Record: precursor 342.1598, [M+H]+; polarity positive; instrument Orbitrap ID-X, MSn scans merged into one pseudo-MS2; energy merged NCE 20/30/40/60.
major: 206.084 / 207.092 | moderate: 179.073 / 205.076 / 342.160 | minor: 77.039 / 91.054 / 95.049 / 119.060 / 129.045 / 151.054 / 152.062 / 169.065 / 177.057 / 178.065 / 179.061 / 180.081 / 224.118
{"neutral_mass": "341.1528", "candidate_formulas": "C14H29ClNO4P (+0.7 ppm), C22H19N3O (-0.8 ppm), C13H25ClFN3O4 (+2.2 ppm), C9H18F3N9O2 (-3.0 ppm), C10H22F2N7O2P (-4.5 ppm); 23 CHNOPSFCl formulas within 5 ppm", "formula": "C22H19N3O", "fragments": "207.092 C14H11N2+; 206.084 C14H10N2+; 205.076 C14H9N2+", "diagnostic_ions": "91.054 = benzyl/tropylium", "groups": "amide; benzene ring; imidazole", "smiles": "O=C(Cc1ccccc1)NC(c1ccccc1)c1nc2ccccc2[nH]1"}
